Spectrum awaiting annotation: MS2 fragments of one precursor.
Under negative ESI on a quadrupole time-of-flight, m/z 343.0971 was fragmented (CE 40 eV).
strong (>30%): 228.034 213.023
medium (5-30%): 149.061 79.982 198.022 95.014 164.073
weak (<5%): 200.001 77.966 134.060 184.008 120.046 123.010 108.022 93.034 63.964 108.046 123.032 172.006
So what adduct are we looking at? [M-H]-
Q: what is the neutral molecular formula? C14H20N2O6S
2D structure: CONC(=O)CCCNS(=O)(=O)c1ccc2c(c1)OCCCO2
Any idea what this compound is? 4-(3,4-dihydro-2H-1,5-benzodioxepine-7-sulfonamido)-N-methoxybutanamide
